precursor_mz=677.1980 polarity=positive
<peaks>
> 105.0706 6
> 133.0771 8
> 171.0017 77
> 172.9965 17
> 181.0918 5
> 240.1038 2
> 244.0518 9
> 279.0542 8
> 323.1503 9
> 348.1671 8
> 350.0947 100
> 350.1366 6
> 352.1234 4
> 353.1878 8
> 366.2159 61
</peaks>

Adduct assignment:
[2M+Na]+
Empirical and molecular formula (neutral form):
C16H19ClFNO3
Note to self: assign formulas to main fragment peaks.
244.0518 C14H11ClNO+
Output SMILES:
c1c(C)c(F)cc(Cl)c1C(=O)N1CCCC(CCC(=O)O)C1
What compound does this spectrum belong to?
3-[1-(2-chloro-4-fluoro-5-methylbenzoyl)piperidin-3-yl]propanoic acid
Which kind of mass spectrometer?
Bruker timsTOF Pro 2
Collision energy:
60 eV
Collision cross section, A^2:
245.2
